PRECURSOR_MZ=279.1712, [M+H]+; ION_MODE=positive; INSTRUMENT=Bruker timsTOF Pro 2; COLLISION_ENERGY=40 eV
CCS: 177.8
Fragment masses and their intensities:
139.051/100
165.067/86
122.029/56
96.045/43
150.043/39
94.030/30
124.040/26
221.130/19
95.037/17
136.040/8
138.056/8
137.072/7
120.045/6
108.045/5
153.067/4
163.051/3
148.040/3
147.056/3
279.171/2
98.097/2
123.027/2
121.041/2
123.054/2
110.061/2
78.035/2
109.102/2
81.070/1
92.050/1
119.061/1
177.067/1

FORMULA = C15H22N2O3
SMILES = c1(O)cncc(C(=O)NC2CC(OC)C2(CC)CC)c1
